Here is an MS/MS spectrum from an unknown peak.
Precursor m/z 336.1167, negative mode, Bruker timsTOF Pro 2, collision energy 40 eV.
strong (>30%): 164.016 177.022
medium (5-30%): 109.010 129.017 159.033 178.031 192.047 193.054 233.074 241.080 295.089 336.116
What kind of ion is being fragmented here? [M-H]-. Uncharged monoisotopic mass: 337.1238. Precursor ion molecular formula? C16H16F2N3O3-. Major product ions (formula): 233.074 C12H10FN2O2-, 178.031 C9H5FNO2-, 164.016 C8H3FNO2-. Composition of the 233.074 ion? C12H10FN2O2-. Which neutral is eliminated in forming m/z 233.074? C4H6FNO. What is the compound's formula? C16H17F2N3O3. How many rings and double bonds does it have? 9. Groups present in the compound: amide; phenol; tertiary amine; benzene ring; piperazine; aryl fluoride. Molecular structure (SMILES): Cc1cc(CN2CCN(C(=O)c3c(F)ccc(O)c3F)CC2)on1.
